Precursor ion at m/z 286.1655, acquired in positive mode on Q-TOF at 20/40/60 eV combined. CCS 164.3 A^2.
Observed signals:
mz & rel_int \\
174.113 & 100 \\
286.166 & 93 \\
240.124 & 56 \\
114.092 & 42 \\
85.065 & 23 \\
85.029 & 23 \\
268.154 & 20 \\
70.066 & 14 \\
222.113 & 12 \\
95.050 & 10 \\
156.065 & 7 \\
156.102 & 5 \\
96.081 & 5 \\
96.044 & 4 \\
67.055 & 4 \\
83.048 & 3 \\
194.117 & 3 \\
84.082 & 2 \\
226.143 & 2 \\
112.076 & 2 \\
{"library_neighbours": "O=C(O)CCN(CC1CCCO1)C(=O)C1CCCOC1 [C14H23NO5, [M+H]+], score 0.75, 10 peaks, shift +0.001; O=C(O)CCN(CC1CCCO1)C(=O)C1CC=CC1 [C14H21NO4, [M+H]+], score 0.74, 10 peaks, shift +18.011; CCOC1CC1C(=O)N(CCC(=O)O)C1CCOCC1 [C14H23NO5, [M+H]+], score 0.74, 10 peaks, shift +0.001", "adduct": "[M+H]+", "formula": "C14H23NO5", "precursor_ion": "C14H24NO5+", "fragments": "240.124 C12H18NO4+, 174.113 C8H16NO3+, 114.092 C6H12NO+, 85.065 C5H9O+, 85.029 C4H5O2+", "smiles": "CCOC1CC1C(=O)N(CCC(=O)O)CC1CCCO1"}
